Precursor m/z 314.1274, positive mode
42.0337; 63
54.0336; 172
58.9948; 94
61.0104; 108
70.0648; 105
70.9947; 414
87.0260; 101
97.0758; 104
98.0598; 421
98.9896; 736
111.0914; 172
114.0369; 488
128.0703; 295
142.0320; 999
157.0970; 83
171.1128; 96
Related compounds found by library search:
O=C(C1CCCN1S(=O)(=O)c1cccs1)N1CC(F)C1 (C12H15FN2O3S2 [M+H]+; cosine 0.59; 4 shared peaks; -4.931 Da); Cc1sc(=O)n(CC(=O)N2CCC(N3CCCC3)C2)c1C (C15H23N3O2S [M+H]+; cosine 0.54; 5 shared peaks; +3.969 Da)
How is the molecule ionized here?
[M+H]+
What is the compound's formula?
C12H19N5O3S
Major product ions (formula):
128.0703 C6H10NO2+, 111.0914 C6H11N2+, 98.0598 C5H8NO+, 70.0648 C4H8N+, 54.0336 C3H4N+
What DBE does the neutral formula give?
6
Annotated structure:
COC(=O)N1CCN(CCNC(=O)c2snnc2C)CC1
MS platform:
Orbitrap ID-X
CE:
NCE 60
